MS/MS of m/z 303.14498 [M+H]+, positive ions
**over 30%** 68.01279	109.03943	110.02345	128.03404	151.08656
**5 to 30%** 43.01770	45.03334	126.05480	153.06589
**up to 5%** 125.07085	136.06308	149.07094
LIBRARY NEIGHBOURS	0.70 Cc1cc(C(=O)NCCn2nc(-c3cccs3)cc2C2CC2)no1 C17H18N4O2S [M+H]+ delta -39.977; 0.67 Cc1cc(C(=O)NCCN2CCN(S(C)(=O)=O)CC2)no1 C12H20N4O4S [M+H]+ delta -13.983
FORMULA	C15H18N4O3
PRECURSOR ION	C15H19N4O3+
SMILES	COc1ccnc(N2CCN(C(=O)c3ncoc3C)CC2)c1
INSTRUMENT	Orbitrap ID-X
COLLISION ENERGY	NCE 60%
